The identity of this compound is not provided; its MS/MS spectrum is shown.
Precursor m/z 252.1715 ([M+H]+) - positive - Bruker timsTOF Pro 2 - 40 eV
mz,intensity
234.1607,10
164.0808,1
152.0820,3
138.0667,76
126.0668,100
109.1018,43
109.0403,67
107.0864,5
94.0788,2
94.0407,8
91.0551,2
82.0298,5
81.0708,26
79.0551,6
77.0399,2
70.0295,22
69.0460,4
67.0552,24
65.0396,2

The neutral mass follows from [M+H]+ as 252.1715 - 1.0073 = 251.1642 Da.
10 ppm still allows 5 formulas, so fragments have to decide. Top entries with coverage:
C10H22FN3O3 -1.2 ppm, 4%
C11H26NO3P -3.2 ppm, 0%
C13H21N3O2 +3.4 ppm, 100%
C12H26ClNO2 -3.9 ppm, 0%
C8H22ClN7 +6.8 ppm, 35%
Flag: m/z 70.0295 has no C8H22ClN7-derived formula; C13H21N3O2 gives C3H4NO+.
Given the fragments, C13H21N3O2 is the most plausible formula (+3.4 ppm; RDBE 5).
The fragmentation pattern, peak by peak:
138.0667 C6H8N3O+, loss of C7H14O
126.0668 C5H8N3O+, loss of C8H14O
109.1018 C8H13+, loss of C5H9N3O2
109.0403 C5H5N2O+, loss of C8H17NO
81.0708 C6H9+, loss of C7H13N3O2
Interpreted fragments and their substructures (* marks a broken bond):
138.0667 *CNc1nccc(OC)n1
126.0668 *Nc1nccc(OC)n1
109.1018 *CC1(*)CCCC(C)C1
109.0403 *c1nccc(OC)n1
Spectrum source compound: COc1ccnc(NCC2(O)CCCC(C)C2)n1, C13H21N3O2.
